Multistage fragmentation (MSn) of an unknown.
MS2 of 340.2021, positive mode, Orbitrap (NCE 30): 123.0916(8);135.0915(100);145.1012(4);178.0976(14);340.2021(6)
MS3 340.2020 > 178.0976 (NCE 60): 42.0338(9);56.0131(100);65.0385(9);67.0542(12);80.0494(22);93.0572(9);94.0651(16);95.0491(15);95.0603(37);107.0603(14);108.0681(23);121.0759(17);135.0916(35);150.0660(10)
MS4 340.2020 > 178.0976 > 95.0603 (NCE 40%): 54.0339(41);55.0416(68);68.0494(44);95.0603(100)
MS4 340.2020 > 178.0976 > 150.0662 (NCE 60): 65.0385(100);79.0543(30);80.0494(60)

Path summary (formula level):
C20H26N3O2+ -(C11H14O)-> C9H12N3O+ -(C4H5NO)-> C5H7N2+
C20H26N3O2+ -(C11H14O)-> C9H12N3O+ -(C2H4)-> C7H8N3O+
{"adduct": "[M+H]+", "formula": "C20H25N3O2", "smiles": "Cn1nc(C2CC2)cc1CNC(=O)C1CCCOC1c1ccccc1"}
